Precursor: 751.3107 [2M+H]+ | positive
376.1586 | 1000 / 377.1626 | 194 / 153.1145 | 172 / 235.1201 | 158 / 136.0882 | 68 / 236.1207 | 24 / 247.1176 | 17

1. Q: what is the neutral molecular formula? C18H19F2N5O2
2. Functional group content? amide, lactam, benzene ring, aryl fluoride
3. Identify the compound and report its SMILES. O=C(NCc1nnc2n1CCCC2)C1CC(=O)N(c2ccc(F)cc2F)C1
4. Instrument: Bruker timsTOF Pro 2
5. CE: 60 eV
6. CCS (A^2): 254.7
